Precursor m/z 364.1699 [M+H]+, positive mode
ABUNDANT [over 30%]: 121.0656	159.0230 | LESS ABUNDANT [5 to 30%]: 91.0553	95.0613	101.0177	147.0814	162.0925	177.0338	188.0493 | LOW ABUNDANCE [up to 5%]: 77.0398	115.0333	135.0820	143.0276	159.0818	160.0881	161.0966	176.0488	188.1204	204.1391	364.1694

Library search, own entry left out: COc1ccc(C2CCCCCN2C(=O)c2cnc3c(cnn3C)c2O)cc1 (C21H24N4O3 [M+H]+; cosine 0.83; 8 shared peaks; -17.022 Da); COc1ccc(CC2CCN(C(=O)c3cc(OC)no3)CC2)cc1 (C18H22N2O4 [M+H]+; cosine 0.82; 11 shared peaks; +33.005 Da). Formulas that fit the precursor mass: C18H22F5NO (+1.3 ppm), C18H25N3O3S (+2.6 ppm), C17H24F3NO4 (-8.6 ppm); 63 CHNOPSFCl formulas within 10 ppm. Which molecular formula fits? C18H25N3O3S. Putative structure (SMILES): c1(C2CCCCCN2S(=O)(=O)c2cn(C)c(C)n2)ccc(OC)cc1. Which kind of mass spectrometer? Bruker timsTOF Pro 2. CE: 40 eV. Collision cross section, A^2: 180.3.
